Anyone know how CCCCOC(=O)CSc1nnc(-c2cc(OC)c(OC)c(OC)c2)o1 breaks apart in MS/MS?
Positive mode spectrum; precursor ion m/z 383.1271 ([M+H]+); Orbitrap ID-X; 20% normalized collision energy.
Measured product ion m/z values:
strong (>30%): 193.0731 249.0867 309.0538 327.0642 383.1270
medium (5-30%): 195.0652 225.0452 281.0589
